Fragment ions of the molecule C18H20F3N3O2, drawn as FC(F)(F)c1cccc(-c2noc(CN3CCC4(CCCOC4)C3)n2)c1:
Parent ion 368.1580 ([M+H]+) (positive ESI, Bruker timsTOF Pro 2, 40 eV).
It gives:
83.087 5
93.071 4
111.081 69
154.123 100
